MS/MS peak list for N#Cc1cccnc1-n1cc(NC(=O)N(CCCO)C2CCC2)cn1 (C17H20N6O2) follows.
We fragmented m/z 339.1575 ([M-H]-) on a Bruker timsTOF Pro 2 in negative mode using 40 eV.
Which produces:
strong (>30%): 183.031 [C9H3N4O-]
medium (5-30%): 70.066 [C4H8N-] 108.020 [C4H2N3O-] 155.037 [C8H3N4-] 156.044 157.052 [C8H5N4-] 167.036 [C9H3N4-] 184.063 [C9H6N5-] 210.043 [C10H4N5O-]
weak (<5%): 158.036 [C8H4N3O-]
Collision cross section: 189.1
